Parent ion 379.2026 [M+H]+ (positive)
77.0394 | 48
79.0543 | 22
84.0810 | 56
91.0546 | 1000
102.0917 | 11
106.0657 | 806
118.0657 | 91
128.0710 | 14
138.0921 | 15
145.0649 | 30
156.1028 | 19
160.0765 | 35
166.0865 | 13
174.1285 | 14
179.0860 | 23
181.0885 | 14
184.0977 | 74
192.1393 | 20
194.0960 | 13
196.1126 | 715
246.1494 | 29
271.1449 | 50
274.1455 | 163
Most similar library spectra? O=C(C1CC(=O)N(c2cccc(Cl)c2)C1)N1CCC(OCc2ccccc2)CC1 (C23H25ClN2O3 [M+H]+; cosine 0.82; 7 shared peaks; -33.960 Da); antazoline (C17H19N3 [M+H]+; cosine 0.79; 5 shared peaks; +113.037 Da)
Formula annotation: C23H26N2O3
Compound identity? 4-[4-(benzyloxy)piperidine-1-carbonyl]-1-phenylpyrrolidin-2-one
Putative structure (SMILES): O=C(C1CC(=O)N(c2ccccc2)C1)N1CCC(OCc2ccccc2)CC1
Which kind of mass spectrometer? Bruker timsTOF Pro 2
Which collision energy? 40 eV
Collision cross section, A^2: 186.8
